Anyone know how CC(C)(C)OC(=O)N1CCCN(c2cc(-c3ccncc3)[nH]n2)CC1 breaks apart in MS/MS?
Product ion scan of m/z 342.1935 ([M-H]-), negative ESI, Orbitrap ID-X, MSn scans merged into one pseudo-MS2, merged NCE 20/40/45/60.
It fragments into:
342.1926 0.18 (C18H24N5O2-)
242.1411 1.00 (C13H16N5-)
197.0831 0.02 (C11H9N4-)
185.0831 0.08 (C10H9N4-)
184.0752 0.02 (C10H8N4-)
173.0832 0.03 (C9H9N4-)
171.0675 0.11 (C9H7N4-)
159.0675 0.17 (C8H7N4-)
158.0597 0.18 (C8H6N4-)
41.9980 0.04 (CNO-)
